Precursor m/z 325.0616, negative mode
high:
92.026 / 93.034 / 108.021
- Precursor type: [M-H]-
- So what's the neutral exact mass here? 326.0685
- Formula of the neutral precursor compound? C12H14N4O5S
- Anyone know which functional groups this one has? carboxylic acid, phenol, sulfonamide, benzene ring
- Structure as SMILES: O=C(O)c1cc(S(=O)(=O)NCCCn2cncn2)ccc1O
- Instrument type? Bruker timsTOF Pro 2
- Which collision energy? 60 eV
- CCS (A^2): 167.7
